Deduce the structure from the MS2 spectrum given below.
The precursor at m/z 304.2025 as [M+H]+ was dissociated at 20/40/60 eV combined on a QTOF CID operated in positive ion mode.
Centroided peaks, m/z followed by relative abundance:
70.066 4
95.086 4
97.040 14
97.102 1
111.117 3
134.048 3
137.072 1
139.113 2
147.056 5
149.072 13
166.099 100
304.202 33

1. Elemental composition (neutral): C17H25N3O2
2. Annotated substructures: amide, phenol, pyrrolidine
3. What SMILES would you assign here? C1(c2ccc(O)nn2)CCCN1C(=O)CC1CCCCC1C
